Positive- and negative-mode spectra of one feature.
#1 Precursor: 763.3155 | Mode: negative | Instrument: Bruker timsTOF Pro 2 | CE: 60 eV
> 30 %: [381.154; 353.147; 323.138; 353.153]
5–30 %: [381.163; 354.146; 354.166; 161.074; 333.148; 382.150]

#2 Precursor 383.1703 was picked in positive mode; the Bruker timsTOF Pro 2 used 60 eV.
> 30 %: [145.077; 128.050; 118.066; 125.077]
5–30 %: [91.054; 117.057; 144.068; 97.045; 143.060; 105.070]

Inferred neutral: 382.1614 from 763.3155 as [2M-H]-; 382.1630 from 383.1703 as [M+H]+
{"formula": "C18H21F3N4O2", "fragments": "from the [2M-H]- precursor, 381.154 C18H20F3N4O2-", "smiles": "O=C(CC1CCC(C(F)(F)F)CC1)Nc1ccc(-n2cc(CO)nn2)cc1", "name": "N-{4-[4-(hydroxymethyl)-1H-1,2,3-triazol-1-yl]phenyl}-2-[4-(trifluoromethyl)cyclohexyl]acetamide"}
